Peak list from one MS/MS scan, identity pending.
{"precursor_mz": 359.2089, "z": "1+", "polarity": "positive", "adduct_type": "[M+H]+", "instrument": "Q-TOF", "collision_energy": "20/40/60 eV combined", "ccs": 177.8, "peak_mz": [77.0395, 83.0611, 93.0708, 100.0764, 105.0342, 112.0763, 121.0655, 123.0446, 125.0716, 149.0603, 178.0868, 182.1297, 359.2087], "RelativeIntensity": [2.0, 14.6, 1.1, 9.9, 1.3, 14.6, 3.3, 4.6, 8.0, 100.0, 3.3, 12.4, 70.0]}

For [M+H]+ the neutral molecule weighs 359.2089 - 1.0073 = 358.2016.
Even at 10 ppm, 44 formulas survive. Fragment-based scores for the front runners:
C16H27FN4O4 0.0 ppm, 100%
C12H26N10OS +1.2 ppm, 100%
C17H31N2O4P -1.5 ppm, 100%
C19H26N4O3 +3.2 ppm, 100%
C14H27ClN8O +5.6 ppm, 100%
Coverage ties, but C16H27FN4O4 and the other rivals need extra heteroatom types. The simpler C19H26N4O3 is right (+3.2 ppm; RDBE 9).
Fragment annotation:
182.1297 C9H16N3O+, loss of C10H11NO2
178.0868 C10H12NO2+, loss of C9H15N3O
149.0603 C9H9O2+, loss of C10H18N4O
125.0716 C6H9N2O+, loss of C13H18N2O2
123.0446 C7H7O2+, loss of C12H20N4O
121.0655 C8H9O+, loss of C11H18N4O2
112.0763 C6H10NO+, loss of C13H17N3O2
100.0764 C5H10NO+, loss of C14H17N3O2; methylene-morpholinium
83.0611 C4H7N2+, loss of C15H20N2O3
Annotation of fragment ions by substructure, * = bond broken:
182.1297 *C1OCCN(C)C1c1cncn1C
178.0868 *CNCc1ccc2c(c1)OCCO2
149.0603 *Cc1ccc2c(c1)OCCO2
125.0716 *NCC1OCCN(C)C1*
The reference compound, CN1CCOC(CNCc2ccc3c(c2)OCCO3)C1c1cncn1C, has the formula C19H26N4O3.
